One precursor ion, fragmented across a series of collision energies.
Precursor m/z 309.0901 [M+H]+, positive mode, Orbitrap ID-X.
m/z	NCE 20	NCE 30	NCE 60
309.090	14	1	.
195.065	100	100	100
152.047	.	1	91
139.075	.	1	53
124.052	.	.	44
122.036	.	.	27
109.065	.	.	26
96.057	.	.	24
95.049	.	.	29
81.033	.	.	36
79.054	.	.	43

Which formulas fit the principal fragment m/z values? 195.065 C10H11O4+; 152.047 C8H8O3+; 139.075 C8H11O2+; 124.052 C7H8O2+; 122.036 C7H6O2+; 109.065 C7H9O+
Which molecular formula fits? C14H16N2O4S
So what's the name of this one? 3,4,5-trimethoxy-N-(4-methyl-1,3-thiazol-2-yl)benzamide
Give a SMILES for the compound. COc1cc(C(=O)Nc2nc(C)cs2)cc(OC)c1OC
